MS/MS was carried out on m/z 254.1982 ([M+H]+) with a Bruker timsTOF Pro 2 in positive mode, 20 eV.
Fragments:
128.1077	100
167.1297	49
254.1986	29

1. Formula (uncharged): C12H23N5O
2. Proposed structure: CC(CN1CCOCC1)N(C)Cc1cn(C)nn1
